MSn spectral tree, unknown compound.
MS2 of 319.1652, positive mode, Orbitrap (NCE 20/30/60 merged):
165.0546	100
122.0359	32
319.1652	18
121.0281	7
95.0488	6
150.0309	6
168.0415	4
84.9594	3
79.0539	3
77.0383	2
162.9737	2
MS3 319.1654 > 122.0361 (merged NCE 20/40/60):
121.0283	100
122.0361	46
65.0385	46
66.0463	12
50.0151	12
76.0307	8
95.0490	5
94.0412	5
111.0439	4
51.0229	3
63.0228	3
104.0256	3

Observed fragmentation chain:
C17H23N2O4+ -(C10H17N2O2)-> C7H6O2+
Adduct: [M+H]+
Formula: C17H22N2O4
Smiles: COc1cccc(C(=O)N2CCC3(CC2)CNC(=O)C3)c1OC
